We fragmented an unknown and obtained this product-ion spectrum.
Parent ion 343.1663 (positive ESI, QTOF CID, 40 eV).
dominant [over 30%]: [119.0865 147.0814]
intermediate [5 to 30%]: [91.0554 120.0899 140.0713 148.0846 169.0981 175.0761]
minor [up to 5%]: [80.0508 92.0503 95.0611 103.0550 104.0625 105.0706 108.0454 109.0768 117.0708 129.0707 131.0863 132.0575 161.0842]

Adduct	[M+H]+
Neutral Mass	342.1580
Diagnostic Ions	91.0554 = benzyl/tropylium
Formula	C19H22N2O4
Rdbe	10
Groups	amide, methoxy, benzene ring
Smiles	COCc1cc(C2CN(C(=O)C3Cc4cc(C)c(C)cc4O3)C2)no1
